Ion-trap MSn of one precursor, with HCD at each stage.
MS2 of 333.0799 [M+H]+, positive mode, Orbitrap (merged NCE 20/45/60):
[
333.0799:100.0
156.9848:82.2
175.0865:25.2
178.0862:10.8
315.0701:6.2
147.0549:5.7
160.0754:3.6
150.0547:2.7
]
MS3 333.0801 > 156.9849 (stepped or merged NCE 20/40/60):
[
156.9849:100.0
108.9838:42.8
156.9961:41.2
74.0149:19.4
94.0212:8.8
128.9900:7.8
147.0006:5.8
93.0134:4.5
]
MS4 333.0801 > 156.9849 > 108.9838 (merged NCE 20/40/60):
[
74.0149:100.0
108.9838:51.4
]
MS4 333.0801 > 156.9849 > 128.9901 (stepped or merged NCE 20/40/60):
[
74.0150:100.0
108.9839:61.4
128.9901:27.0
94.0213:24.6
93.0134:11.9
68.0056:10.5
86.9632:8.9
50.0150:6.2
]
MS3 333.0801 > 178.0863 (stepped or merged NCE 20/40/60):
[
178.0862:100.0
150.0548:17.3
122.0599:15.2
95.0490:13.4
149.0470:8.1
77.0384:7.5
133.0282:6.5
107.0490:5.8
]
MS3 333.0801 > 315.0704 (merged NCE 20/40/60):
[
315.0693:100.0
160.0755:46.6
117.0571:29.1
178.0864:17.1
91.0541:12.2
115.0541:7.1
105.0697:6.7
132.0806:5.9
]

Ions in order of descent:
C17H15ClFN2O2+ -(C10H12N2O)-> C7H3ClFO+ -(CHFO)-> C6H2Cl+
C17H15ClFN2O2+ -(C10H12N2O)-> C7H3ClFO+ -(CO)-> C6H3ClF+
C17H15ClFN2O2+ -(H2O)-> C17H13ClFN2O+
Formula	C17H14ClFN2O2
Smiles	CCN1C(=O)Cc2cc(NC(=O)c3c(F)cccc3Cl)ccc21
